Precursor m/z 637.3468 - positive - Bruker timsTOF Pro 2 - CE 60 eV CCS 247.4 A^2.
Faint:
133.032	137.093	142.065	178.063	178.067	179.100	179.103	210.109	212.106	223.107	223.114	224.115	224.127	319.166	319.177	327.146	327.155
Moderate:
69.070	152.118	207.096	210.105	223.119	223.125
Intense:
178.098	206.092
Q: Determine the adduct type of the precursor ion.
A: [2M+H]+
Q: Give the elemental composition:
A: C16H22N4O3
Q: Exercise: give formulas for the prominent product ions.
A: 223.119 C10H15N4O2+; 206.092 C10H12N3O2+; 178.098 C9H12N3O+; 178.063 C8H8N3O2+; 152.118 C8H14N3+; 69.070 C5H9+
Q: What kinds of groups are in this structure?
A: amide; nitrile; pyrimidine
Q: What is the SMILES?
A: CCn1cc(C#N)c(=O)n(CCCNC(=O)C2CCCC2)c1=O
